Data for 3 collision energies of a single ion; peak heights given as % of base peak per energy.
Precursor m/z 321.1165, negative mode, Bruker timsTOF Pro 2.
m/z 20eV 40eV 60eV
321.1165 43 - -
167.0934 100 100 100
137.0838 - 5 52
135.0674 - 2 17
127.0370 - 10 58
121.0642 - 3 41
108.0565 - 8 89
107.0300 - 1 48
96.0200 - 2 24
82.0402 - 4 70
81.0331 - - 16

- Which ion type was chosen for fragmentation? [M-H]-
- Product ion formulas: 167.0934 C7H11N4O-, 137.0838 C6H9N4-, 135.0674 C6H7N4-, 127.0370 C7H5F2-, 108.0565 C5H6N3-, 107.0300 C7H4F-, 96.0200 C3H2N3O-, 82.0402 C3H4N3-
- Which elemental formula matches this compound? C15H16F2N4O2
- Identify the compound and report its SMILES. O=C(Cc1cc(F)ccc1F)NCC1CCOC1c1ncn[nH]1
- Compound: 2-(2,5-difluorophenyl)-N-{[(2S,3S)-2-(1H-1,2,4-triazol-5-yl)oxolan-3-yl]methyl}acetamide
